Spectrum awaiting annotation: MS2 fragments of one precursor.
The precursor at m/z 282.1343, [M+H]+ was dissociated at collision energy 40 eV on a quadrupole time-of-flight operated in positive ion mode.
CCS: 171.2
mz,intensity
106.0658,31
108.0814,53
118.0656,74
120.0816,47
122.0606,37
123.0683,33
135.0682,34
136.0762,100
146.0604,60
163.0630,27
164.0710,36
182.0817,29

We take [M+H]+, so the intact neutral weighs 282.1343 - 1.0073 = 281.1270 Da.
How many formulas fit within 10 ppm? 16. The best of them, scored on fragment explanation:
C14H19NO5 +2.5 ppm, 100%
C7H17ClFN9 -3.3 ppm, 89%
C12H16FN5O2 -6.3 ppm, 100%
C13H20N3O2P -8.1 ppm, 95%
C14H20ClN3O -8.8 ppm, 95%
Rather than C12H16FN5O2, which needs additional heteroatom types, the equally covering C14H19NO5 is selected (+2.5 ppm, RDBE 6).
Consistent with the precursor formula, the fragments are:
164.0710 C9H10NO2+, loss of C5H10O3
146.0604 C9H8NO+, loss of C5H12O4
136.0762 C8H10NO+, loss of C6H10O4
135.0682 C8H9NO+, loss of C6H11O4
123.0683 C7H9NO+, loss of C7H11O4
122.0606 C7H8NO+, loss of C7H12O4
120.0816 C8H10N+, loss of C6H10O5
118.0656 C8H8N+, loss of C6H12O5
108.0814 C7H10N+, loss of C7H10O5
Verdict: 2-{3-methyl-4-[2-(propan-2-yloxy)acetamido]phenoxy}acetic acid, formula C14H19NO5, SMILES c1cc(OCC(=O)O)cc(C)c1NC(=O)COC(C)C.
